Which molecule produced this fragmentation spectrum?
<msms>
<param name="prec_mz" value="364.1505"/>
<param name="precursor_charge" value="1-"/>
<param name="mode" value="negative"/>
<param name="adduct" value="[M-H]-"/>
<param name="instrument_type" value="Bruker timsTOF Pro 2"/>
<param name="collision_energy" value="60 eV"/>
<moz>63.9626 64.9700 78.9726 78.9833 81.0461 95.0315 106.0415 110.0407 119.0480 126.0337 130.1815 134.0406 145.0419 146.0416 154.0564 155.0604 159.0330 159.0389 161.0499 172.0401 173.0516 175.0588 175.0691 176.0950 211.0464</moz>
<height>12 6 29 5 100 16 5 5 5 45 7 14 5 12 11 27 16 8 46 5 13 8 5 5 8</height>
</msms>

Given [M-H]-, one obtains M = 364.1505 + 1.0073 = 365.1578 Da.
Mass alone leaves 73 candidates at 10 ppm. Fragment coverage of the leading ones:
C19H28NO2PS -0.2 ppm, 86%
C9H26F2N7O2PS +0.9 ppm, 84%
C18H24FN3O2S +1.2 ppm, 97%
C16H29FNO3PS -3.3 ppm, 83%
C10H23N9O4S -4.4 ppm, 92%
Result: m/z 95.0315 explained (C6H4F-, C18H24FN3O2S); not explained (C10H23N9O4S).
Fragments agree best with C18H24FN3O2S, which has 8 rings plus double bonds and a +1.2 ppm error.
Fragment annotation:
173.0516 C10H6FN2-, loss of C8H17NO2S
155.0604 C10H7N2-, loss of C8H16FNO2S
95.0315 C6H4F-, loss of C12H19N3O2S
81.0461 C4H5N2-, loss of C14H18FNO2S
78.9726 HNO2S-, loss of C18H22FN2
Rough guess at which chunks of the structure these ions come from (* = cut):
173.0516 *Cc1ccn(-c2ccc(F)cc2)n1
155.0604 *Cc1ccn(-c2ccc(*)cc2)n1
95.0315 *c1ccc(F)cc1
81.0461 *Cc1ccn(*)n1
Confirmed: O=S(=O)(CC1CCCCC1)NCCc1ccn(-c2ccc(F)cc2)n1 (C18H24FN3O2S).
